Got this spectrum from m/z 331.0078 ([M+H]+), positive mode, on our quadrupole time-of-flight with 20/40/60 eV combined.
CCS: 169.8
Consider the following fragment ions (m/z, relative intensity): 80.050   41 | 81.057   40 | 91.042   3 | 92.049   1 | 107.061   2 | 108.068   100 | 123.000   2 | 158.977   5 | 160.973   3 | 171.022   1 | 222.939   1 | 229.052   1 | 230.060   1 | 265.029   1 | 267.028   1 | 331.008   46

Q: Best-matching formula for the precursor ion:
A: C13H13Cl2N2O2S+
Q: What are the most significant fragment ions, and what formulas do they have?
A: 158.977 C7H5Cl2+, 108.068 C6H8N2+, 80.050 C5H6N+
Q: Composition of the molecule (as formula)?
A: C13H12Cl2N2O2S
Q: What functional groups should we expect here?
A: sulfonamide, benzene ring, pyridine, aryl chloride
Q: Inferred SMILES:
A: Cc1cccc(NS(=O)(=O)c2cc(Cl)c(Cl)cc2C)n1
